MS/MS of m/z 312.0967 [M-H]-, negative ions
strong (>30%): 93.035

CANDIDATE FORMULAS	C14H14F3N3O2 (+0.5 ppm), C11H18ClF6N (+2.5 ppm), C8H17ClFN7O3 (-8.2 ppm); 47 CHNOPSFCl formulas within 10 ppm
FORMULA	C14H14F3N3O2
FRAGMENTS	93.035 C6H5O-
NAME	N-(2-phenoxyethyl)-2-[3-(trifluoromethyl)-1H-pyrazol-1-yl]acetamide
SMILES	O=C(Cn1ccc(C(F)(F)F)n1)NCCOc1ccccc1
INSTRUMENT	Bruker timsTOF Pro 2
COLLISION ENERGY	20 eV
CCS	172.1
